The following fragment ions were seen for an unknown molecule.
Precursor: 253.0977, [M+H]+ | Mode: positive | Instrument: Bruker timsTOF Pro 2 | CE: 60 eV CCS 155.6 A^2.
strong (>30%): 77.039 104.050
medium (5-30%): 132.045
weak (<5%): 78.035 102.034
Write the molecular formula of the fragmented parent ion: C15H13N2O2+. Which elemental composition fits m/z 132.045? C8H6NO+. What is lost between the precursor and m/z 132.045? C7H7NO. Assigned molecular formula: C15H12N2O2. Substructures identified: amide, aniline nitrogen, benzene ring, furan. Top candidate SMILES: c1cccc2oc(C(=O)Nc3ccccc3)c(N)c12.
